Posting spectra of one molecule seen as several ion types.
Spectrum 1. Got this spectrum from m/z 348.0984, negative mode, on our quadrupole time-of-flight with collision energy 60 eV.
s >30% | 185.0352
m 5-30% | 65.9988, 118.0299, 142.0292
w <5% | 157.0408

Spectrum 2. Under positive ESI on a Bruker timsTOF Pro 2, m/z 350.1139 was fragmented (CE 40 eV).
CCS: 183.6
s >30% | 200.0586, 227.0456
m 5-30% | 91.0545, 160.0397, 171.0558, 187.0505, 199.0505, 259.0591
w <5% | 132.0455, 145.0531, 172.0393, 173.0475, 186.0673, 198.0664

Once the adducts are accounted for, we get 349.1057 from 348.0984 as [M-H]-, 349.1066 from 350.1139 as [M+H]+.
Formula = C19H15N3O4
Fragments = from the [M-H]- precursor, 185.0352 C10H5N2O2-; 65.9988 C3NO-
Smiles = O=C(Cn1cnc2c(oc3ccccc32)c1=O)NOCc1ccccc1
